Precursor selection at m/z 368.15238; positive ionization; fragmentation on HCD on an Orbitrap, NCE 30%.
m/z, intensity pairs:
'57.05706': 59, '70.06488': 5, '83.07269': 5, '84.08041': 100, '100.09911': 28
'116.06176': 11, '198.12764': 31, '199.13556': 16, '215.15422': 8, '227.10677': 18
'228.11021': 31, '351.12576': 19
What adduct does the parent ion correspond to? [M+H]+
Which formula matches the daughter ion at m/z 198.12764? C14H16N+
Molecular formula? C21H22ClN3O
Which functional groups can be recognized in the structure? primary amine; tertiary amine; nitrile; benzene ring; piperidine; aryl chloride
Suggested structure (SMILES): N#Cc1ccc(OC2c3ccccc3CC2N2CCCC(N)C2)c(Cl)c1
